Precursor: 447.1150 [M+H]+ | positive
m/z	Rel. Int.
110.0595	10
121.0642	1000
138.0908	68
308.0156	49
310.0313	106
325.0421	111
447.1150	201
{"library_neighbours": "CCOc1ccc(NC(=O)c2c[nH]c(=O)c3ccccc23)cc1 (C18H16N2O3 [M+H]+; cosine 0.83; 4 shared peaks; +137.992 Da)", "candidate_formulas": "C20H22N4O4S2 (-1.2 ppm), C20H25ClF2N2OS2 (+2.8 ppm), C25H19ClF4O (+3.7 ppm), C20H19FN4O5S (+3.8 ppm); 170 CHNOPSFCl formulas within 5 ppm", "formula": "C20H22N4O4S2", "groups": "amide, methoxy, sulfonamide, benzene ring, piperidine", "smiles": "c1cc(S(=O)(=O)N2CCCC(C(=O)NCc3cccc(OC)c3)C2)c2nsnc2c1", "instrument": "Orbitrap ID-X", "collision_energy": "NCE 20"}
